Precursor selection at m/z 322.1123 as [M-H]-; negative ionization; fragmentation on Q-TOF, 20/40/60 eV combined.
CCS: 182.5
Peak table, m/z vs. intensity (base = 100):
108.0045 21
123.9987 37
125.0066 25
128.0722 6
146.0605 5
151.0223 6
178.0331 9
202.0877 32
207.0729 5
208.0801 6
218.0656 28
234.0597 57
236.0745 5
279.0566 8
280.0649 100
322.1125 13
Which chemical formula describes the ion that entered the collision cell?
C16H20NO4S-
Based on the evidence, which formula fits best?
C16H21NO4S
Enter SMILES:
CC(C)S(=O)c1ccc(C(=O)N2CCCCC2C(=O)O)cc1
